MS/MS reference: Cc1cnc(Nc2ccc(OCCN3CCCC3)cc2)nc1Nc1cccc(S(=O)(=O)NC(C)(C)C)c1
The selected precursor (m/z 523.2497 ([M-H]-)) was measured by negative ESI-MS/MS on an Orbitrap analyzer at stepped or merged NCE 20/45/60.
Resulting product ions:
{"peakList": [[132.032,816],[133.040,127],[289.109,296],[290.116,999],[305.140,174],[410.128,200,"C20H20N5O3S-"],[425.151,950],[523.248,713,"C27H35N6O3S-"]]}
